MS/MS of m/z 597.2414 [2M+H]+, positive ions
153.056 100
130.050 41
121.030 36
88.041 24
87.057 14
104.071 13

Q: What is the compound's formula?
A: C13H18N2O6
Q: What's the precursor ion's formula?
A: C26H37N4O12+
Q: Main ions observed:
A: 153.056 C8H9O3+; 130.050 C5H8NO3+; 121.030 C7H5O2+; 104.071 C4H10NO2+; 88.041 C3H6NO2+; 87.057 C3H7N2O+
Q: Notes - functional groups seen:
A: carboxylic acid, ester, methoxy, urea, furan
Q: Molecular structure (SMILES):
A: COC(=O)c1cc(CNC(=O)N(C)CCC(=O)O)oc1C
Q: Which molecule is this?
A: 3-[({[4-(methoxycarbonyl)-5-methylfuran-2-yl]methyl}carbamoyl)(methyl)amino]propanoic acid
Q: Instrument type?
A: Bruker timsTOF Pro 2
Q: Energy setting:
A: 60 eV
Q: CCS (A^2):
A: 217.6
